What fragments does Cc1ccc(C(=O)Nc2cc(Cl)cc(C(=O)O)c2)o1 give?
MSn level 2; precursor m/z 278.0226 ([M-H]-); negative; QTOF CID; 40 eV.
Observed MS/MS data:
<mz_values>81.034 81.980 88.020 89.027 90.035 91.018 128.050 150.012 155.040 198.054 206.038</mz_values>
<intensity_values>15 2 5 12 3 17 2 9 4 100 16</intensity_values>
<annotation>"C5H5O-" "" "C6H2N-" "C6H3N-" "C6H4N-" "C6H3O-" "" "" "" "" "C11H9ClNO-"</annotation>
CCS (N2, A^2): 170.7
